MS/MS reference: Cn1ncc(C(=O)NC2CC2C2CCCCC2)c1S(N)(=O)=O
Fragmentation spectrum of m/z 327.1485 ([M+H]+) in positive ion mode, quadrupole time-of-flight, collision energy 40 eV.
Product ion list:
| mass | Rel. Int. |
| :--- | :--- |
| 81.0709 | 5 |
| 122.0357 | 3 |
| 123.1177 | 2 |
| 124.0515 | 5 |
| 125.0355 | 2 |
| 140.1445 | 3 |
| 170.0026 | 5 |
| 188.0137 | 100 |
